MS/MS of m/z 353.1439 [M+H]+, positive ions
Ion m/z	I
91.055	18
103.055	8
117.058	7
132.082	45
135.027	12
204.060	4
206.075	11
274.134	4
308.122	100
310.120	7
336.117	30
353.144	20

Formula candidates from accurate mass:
C17H27Cl2FO2 (-1.7 ppm), C19H20N4OS (+2.4 ppm), C10H24Cl2F2N6O (+2.7 ppm), C16H26F2O2S2 (+6.8 ppm), C16H24N4OS2 (-7.2 ppm); 77 CHNOPSFCl formulas within 10 ppm
What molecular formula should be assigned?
C19H20N4OS
MS2 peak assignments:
336.117 C19H18N3OS+; 308.122 C18H18N3S+; 132.082 C9H10N+
Structure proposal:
c1cc(CC)ccc1-c1nnc(SC(Cc2ccccc2)C(N)=O)[nH]1
Instrument:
Bruker timsTOF Pro 2
Energy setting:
stepped 20/40/60 eV
Collision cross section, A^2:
185.4
